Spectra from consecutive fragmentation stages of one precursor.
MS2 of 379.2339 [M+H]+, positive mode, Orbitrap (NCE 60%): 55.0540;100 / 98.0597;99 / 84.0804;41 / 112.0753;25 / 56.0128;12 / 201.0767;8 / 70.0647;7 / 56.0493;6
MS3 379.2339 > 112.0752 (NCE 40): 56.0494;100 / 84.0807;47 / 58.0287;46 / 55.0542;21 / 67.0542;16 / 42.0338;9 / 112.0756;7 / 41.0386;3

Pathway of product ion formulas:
C19H31N4O4+ -(C13H21N3O3)-> C6H10NO+
- Neutral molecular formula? C19H30N4O4
- Structure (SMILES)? C1CCCN1C(=O)N1CCC(c2nc(C3(COC)CCOCC3)no2)CC1
